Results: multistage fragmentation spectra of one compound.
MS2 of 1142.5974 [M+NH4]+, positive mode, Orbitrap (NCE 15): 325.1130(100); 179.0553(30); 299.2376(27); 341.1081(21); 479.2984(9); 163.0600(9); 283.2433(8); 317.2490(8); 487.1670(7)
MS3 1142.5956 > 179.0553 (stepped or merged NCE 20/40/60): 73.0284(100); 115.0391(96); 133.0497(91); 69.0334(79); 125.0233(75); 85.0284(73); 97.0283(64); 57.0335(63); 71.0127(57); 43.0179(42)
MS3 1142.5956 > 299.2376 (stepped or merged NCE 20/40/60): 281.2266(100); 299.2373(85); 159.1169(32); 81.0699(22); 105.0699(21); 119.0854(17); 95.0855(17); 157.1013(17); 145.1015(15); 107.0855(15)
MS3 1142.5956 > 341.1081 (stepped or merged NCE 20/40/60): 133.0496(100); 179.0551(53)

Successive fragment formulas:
C53H92NO25+ -(C47H81NO19)-> C6H11O6+
C53H92NO25+ -(C32H61NO24)-> C21H31O+
C53H92NO25+ -(C41H71NO14)-> C12H21O11+
What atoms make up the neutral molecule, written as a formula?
C53H88O25
SMILES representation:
COC1CC(OC2CCC3(C)C(=CCC4C3CCC3(C)C(C(C)O)CCC43O)C2)OC(C)C1OC1OC(C)C(OC2OC(COC3OC(COC4OC(CO)C(O)C(O)C4O)C(O)C(O)C3O)C(O)C(O)C2O)C(OC)C1O
